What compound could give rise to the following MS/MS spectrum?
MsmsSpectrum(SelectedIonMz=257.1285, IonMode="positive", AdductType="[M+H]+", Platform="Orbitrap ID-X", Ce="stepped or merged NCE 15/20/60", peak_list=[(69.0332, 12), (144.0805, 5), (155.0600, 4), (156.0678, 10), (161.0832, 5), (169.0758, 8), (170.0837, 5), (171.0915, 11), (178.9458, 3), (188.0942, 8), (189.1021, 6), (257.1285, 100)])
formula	C15H16N2O2
smiles	Cc1cc2[nH]c(=O)cc(C)c2cc1NC(=O)C1CC1
